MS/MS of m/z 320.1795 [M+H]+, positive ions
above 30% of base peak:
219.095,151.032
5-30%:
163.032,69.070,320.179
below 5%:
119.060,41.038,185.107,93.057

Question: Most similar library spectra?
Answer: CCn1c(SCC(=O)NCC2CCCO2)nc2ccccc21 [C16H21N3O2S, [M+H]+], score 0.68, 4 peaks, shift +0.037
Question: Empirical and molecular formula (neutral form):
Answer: C17H25N3OS
Question: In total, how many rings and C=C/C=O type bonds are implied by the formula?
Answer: 7
Question: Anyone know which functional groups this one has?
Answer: amide, aniline nitrogen, benzene ring, piperidine
Question: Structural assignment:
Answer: CCCCC(=O)NC(=S)Nc1ccccc1N1CCCCC1
Question: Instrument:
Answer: Orbitrap ID-X
Question: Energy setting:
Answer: stepped or merged NCE 20/30/60
